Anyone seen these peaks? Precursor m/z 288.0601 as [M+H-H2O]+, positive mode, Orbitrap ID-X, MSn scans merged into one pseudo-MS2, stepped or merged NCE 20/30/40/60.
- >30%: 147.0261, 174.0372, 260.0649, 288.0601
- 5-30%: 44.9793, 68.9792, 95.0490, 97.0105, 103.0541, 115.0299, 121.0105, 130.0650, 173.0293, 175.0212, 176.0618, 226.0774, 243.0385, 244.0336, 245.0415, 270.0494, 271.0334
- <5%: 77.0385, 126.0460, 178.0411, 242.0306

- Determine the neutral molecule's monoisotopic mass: 305.0634
- Calculated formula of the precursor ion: C14H11FN3OS+
- Assigned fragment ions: 260.0649 C13H11FN3S+; 174.0372 C10H8NS+; 147.0261 C9H7S+
- Calculated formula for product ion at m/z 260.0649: C13H11FN3S+
- Which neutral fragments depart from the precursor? CO (carbon monoxide) to 260.0649
- Elemental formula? C14H12FN3O2S
- Rings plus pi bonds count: 10
- Predicted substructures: alcohol; furan; thiophene; pyrimidine; aryl fluoride
- Annotated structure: OC(CNc1ncc(F)cn1)(c1ccoc1)c1cccs1
